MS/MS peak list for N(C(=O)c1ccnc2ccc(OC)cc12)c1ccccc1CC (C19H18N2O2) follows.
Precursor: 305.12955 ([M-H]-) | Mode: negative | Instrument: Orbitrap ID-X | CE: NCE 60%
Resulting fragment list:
>30%: 158.06027 [C10H8NO-] / 146.02382 / 143.03682 [C9H5NO-] / 128.04988 [C9H6N-]
